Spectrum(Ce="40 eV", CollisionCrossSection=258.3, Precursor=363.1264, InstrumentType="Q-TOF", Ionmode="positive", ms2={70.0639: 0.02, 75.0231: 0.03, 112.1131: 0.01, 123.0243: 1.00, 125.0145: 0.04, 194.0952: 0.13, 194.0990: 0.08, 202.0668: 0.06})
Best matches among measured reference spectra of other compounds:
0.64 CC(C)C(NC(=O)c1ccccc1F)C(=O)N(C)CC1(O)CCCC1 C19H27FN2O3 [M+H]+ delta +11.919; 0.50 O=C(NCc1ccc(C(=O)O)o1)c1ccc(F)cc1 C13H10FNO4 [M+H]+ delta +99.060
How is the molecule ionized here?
[M+H]+
Formulas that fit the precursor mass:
C19H20ClFN2O2 (-1.7 ppm), C9H20F2N6O5S (+2.0 ppm), C17H25ClFO3P (-6.3 ppm), C12H22F3N2O5P (-7.5 ppm); 108 CHNOPSFCl formulas within 10 ppm
Write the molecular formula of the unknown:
C19H20ClFN2O2
Product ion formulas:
202.0668 C12H9FNO+, 194.0990 C11H13FNO+, 123.0243 C7H4FO+, 75.0231 C6H3+
Enter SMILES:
CC(C)C(NC(=O)c1ccccc1F)C(=O)NCc1cccc(Cl)c1
